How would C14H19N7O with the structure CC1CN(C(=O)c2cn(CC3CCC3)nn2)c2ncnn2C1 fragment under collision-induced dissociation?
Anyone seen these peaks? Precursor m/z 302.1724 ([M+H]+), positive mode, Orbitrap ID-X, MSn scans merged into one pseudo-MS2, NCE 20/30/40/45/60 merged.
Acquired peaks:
#Peak m/z;Abund %;assignment
97.039;12;
106.040;9;C5H4N3+
107.060;11;C6H7N2+
139.098;14;C6H11N4+
150.066;29;C7H8N3O+
153.113;60;C7H13N4+
179.129;100;C9H15N4+
274.166;17;
284.162;18;C14H18N7+
302.172;81;C14H20N7O+
